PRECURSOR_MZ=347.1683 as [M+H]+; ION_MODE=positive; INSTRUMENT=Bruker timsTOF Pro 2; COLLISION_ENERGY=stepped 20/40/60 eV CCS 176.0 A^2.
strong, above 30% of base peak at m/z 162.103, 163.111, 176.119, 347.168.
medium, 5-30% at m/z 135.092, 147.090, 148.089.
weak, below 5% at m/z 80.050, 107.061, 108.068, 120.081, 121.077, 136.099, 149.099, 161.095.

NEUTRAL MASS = 346.1605
PRECURSOR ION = C18H21F2N4O+
FRAGMENTS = 147.090 C9H11N2+, 136.099 C8H12N2+
FORMULA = C18H20F2N4O
RDBE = 10
GROUPS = amide; tertiary amine; benzene ring; pyrimidine; aryl fluoride
SMILES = CCc1ncc2c(n1)CN(CC(=O)NCc1cc(F)cc(F)c1)CC2
